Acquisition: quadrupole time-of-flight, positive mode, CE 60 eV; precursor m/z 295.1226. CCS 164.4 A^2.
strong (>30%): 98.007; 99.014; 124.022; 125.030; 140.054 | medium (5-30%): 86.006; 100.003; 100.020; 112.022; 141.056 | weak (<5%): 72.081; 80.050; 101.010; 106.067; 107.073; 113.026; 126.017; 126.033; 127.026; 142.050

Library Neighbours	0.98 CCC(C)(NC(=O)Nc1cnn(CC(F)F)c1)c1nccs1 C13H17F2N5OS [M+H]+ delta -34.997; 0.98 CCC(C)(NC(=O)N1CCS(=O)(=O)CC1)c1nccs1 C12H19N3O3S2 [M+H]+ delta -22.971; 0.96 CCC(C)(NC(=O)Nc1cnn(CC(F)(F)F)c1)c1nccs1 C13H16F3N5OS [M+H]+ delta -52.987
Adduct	[M+H]+
Formula	C13H18N4O2S
Smiles	CCC(C)(NC(=O)Nc1c(C)noc1C)c1nccs1
